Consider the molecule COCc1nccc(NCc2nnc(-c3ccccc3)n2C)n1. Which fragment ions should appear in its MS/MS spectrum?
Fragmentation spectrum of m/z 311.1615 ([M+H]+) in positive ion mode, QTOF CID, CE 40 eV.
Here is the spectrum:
77.0395 / 3 (C6H5+)
93.0454 / 28 (C5H5N2+)
103.0549 / 6
118.0657 / 96
120.0562 / 37 (C6H6N3+)
138.0665 / 2 (C6H8N3O+)
152.0823 / 98 (C7H10N3O+)
160.0874 / 59 (C9H10N3+)
172.0873 / 100 (C10H10N3+)
